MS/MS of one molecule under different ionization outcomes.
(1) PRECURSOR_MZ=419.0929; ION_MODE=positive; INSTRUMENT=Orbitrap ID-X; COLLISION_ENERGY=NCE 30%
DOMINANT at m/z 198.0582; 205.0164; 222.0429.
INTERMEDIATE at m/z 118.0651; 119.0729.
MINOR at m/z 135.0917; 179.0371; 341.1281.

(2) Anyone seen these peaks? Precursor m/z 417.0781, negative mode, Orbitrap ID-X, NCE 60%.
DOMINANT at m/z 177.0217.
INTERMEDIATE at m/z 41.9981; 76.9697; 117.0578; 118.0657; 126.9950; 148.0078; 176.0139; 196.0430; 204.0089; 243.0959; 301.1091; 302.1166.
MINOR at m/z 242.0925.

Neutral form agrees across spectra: 418.0856 from 419.0929 as [M+H]+; 418.0854 from 417.0781 as [M-H]-.
1. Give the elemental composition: C19H19ClN4O3S
2. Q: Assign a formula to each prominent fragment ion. from the [M+H]+ precursor, 222.0429 C10H9ClN3O+, 205.0164 C10H6ClN2O+, 198.0582 C9H12NO2S+, 119.0729 C8H9N+, 118.0651 C8H8N+
3. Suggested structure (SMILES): Clc1ccc(-c2[nH]ncc2C(=O)NC(C)c2cccc(NS(C)(=O)=O)c2)cc1
